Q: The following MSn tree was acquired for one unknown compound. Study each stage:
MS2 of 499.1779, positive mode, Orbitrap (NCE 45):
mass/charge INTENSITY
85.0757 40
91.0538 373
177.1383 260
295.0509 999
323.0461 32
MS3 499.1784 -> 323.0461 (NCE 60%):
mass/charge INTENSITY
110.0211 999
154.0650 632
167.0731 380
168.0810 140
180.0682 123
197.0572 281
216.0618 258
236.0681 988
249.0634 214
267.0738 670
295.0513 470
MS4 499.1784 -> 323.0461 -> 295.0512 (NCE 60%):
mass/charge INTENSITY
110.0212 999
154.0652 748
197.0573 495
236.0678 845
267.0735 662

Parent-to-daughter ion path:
C26H26F3N4OS+ -(C11H16N2)-> C15H10F3N2OS+ -(CO)-> C14H10F3N2S+
Adduct	[M+H]+
Formula	C26H25F3N4OS
Smiles	O=C(CSc1nc2c(c(C(F)(F)F)n1)CCc1ccccc1-2)N1CCN(Cc2ccccc2)CC1
Name	1-(4-benzylpiperazin-1-yl)-2-[[4-(trifluoromethyl)-5,6-dihydrobenzo[h]quinazolin-2-yl]sulfanyl]ethanone
